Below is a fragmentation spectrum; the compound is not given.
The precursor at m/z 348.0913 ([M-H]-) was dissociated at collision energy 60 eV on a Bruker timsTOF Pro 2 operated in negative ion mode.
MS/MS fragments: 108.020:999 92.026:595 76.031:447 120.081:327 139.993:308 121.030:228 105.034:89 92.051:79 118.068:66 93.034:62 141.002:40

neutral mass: 349.0984
precursor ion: C17H18NO5S-
fragments: 108.020 C6H4O2-; 92.026 C6H4O-; 76.031 C6H4-
formula: C17H19NO5S
groups: carboxylic acid; aniline nitrogen; sulfonamide; benzene ring
smiles: CCOc1ccc(S(=O)(=O)N(CC)c2ccccc2)cc1C(=O)O
